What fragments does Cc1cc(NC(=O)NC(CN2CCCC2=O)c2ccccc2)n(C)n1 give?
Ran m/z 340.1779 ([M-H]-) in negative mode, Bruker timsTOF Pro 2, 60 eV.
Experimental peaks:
strong (>30%): 95.049 [C6H7O-] 110.072 [C5H8N3-]
medium (5-30%): 84.045 [C4H6NO-] 108.056 [C5H6N3-]
weak (<5%): 118.065 [C8H8N-]
